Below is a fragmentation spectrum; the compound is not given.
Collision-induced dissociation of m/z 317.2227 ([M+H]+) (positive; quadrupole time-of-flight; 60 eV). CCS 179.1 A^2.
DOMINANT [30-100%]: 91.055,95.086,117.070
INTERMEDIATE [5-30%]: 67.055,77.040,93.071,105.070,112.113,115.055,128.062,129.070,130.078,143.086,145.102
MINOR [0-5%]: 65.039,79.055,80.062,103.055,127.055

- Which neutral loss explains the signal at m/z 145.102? C8H16N2O2
- What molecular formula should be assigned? C19H28N2O2
- Output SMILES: C1CC(O)CC(CNC(=O)NCCC2Cc3ccccc3C2)C1
- Name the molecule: 3-[2-(2,3-dihydro-1H-inden-2-yl)ethyl]-1-[(3-hydroxycyclohexyl)methyl]urea
